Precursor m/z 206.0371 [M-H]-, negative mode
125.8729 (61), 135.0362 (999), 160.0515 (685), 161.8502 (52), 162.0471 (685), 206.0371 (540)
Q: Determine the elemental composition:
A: C9H6FN3O2
Q: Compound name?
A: 3-fluoro-4-(1H-1,2,4-triazol-1-yl)benzoic acid
Q: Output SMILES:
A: O=C(O)c1ccc(-n2cncn2)c(F)c1
Q: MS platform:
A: Orbitrap ID-X
Q: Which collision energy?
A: 15% (normalized)
